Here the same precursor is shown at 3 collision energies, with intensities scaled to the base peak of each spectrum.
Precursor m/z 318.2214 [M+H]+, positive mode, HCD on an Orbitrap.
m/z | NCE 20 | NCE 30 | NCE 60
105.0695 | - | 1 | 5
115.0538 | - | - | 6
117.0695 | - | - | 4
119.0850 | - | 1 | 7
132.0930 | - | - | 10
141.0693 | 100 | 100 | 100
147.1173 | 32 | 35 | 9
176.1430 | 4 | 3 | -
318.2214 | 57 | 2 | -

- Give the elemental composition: C23H27N
- Exam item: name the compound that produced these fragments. butenafine
- Suggested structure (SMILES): CN(Cc1ccc(C(C)(C)C)cc1)Cc1cccc2ccccc12
